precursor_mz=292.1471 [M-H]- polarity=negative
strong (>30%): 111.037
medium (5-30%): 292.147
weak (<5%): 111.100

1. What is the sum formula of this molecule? C15H20FN3O2
2. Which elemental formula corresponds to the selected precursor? C15H19FN3O2-
3. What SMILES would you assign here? O=C(NCC1CCOC2(CCC2)C1)Nc1ccncc1F
4. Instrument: Bruker timsTOF Pro 2
5. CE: 20 eV
6. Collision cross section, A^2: 174.1
